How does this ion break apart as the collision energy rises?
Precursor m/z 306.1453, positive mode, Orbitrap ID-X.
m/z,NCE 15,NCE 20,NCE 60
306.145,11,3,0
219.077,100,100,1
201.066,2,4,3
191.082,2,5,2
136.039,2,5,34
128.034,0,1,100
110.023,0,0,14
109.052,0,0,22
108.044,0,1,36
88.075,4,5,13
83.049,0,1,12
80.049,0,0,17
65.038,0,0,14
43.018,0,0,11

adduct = [M+H]+
formula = C15H19N3O4
smiles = c1ccoc1C(CNC(=O)c1cc(C)on1)N1CCOCC1
